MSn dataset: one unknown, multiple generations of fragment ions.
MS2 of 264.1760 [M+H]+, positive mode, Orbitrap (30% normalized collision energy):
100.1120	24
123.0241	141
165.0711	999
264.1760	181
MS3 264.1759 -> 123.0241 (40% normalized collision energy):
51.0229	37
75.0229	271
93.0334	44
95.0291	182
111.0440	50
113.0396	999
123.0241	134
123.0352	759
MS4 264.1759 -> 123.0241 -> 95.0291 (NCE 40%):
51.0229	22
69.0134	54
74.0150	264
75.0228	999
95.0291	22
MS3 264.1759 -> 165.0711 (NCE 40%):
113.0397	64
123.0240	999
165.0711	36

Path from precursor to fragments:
C16H23FNO+ -(C9H19N)-> C7H4FO+ -(CO)-> C6H4F+
C16H23FNO+ -(C6H13N)-> C10H10FO+
Which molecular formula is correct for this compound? C16H22FNO
Any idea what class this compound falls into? Organic oxygen compounds > Organooxygen compounds > Carbonyl compounds
Canonical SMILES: CC1CCN(CCCC(=O)c2ccc(F)cc2)CC1
Name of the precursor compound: Melperone
